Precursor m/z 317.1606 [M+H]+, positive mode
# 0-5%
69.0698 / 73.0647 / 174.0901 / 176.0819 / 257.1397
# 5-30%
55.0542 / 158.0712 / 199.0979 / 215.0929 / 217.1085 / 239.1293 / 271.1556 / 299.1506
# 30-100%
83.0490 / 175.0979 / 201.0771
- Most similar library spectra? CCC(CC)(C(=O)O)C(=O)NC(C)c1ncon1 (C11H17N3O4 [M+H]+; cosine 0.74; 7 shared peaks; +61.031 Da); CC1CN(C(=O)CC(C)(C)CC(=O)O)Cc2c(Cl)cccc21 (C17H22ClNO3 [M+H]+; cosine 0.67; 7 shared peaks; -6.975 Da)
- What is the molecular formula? C16H20N4O3
- Groups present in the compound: carboxylic acid; amide; benzene ring
- SMILES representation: Cn1cnnc1-c1cccc(NC(=O)CC(C)(C)CC(=O)O)c1
- Instrument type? Orbitrap ID-X
- Energy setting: NCE 60%
